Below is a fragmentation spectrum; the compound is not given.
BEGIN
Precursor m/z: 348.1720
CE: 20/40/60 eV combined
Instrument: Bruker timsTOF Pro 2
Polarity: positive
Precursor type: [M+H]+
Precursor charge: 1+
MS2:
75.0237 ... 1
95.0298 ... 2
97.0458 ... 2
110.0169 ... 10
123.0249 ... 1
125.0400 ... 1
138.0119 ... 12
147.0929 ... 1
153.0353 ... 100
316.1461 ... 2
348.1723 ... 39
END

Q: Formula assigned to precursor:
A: C18H23FN3O3+
Q: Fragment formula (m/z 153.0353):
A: C8H6FO2+
Q: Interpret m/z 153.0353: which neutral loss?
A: C10H17N3O
Q: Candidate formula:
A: C18H22FN3O3
Q: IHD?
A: 9
Q: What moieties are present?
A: amide; methoxy; benzene ring; pyrrolidine; pyrazole; aryl fluoride
Q: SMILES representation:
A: COCC1CN(C(=O)c2c(F)cccc2OC)CC1c1cnn(C)c1
